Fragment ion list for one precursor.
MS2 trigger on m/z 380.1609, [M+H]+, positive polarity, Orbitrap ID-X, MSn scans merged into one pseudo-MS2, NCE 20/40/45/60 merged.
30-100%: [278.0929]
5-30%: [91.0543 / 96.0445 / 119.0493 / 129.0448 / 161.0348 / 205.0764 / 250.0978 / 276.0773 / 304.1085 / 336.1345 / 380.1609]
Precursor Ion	C21H22N3O4+
Formula	C21H21N3O4
Class	Diazanaphthalenes / Benzodiazines
Smiles	C#Cc1cccc(Nc2ncnc3cc(OCCOC)c(OCCO)cc23)c1
